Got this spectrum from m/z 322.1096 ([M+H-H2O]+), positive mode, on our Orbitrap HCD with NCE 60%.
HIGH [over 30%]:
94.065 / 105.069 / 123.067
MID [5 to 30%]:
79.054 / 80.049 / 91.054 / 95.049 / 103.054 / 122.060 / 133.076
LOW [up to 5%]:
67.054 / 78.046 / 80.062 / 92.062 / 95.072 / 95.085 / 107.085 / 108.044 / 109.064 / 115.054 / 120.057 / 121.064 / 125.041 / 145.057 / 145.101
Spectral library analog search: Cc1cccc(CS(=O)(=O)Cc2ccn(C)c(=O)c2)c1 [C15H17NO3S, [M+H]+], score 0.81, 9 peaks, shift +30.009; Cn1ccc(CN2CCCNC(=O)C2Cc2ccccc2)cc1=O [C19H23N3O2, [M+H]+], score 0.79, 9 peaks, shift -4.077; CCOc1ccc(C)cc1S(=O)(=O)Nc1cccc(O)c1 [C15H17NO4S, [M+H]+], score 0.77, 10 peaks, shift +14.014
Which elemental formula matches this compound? C16H21NO5S
SMILES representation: COc1cc(C)c(C)cc1S(=O)(=O)NCC(C)(O)c1ccco1
